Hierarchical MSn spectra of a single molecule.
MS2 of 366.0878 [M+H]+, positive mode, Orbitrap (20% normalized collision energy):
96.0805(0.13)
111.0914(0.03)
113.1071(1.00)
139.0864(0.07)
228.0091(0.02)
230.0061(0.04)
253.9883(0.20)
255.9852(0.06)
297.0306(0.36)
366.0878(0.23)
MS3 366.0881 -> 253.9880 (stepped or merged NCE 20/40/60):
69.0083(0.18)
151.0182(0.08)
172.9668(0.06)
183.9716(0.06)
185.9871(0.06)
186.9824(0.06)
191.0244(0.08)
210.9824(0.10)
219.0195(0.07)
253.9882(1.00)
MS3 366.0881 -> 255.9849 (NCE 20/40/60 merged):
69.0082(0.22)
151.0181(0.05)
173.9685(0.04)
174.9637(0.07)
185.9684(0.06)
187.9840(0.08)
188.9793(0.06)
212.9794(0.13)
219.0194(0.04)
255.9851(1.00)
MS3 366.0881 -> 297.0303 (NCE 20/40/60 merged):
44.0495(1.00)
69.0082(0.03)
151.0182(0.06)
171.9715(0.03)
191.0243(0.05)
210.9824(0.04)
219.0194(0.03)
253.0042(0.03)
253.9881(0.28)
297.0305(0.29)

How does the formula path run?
C16H18Cl2N5O+ -(C6H12N2)-> C10H6Cl2N3O+
C16H18Cl2N5O+ -(C4H7N)-> C12H11Cl2N4O+
Formula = C16H17Cl2N5O
Smiles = O=C(NCCN1CC=CC1)Nc1ccn(-c2ccc(Cl)cc2Cl)n1
